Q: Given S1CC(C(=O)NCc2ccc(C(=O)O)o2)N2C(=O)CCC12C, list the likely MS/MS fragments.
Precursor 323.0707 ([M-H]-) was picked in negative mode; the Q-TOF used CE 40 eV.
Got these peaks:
(182.028,26), (165.067,2), (156.049,7), (148.040,6), (139.022,3), (122.061,19), (120.046,14), (110.061,6), (102.002,14), (96.046,100), (94.066,2)
Ion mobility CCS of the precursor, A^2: 168.9
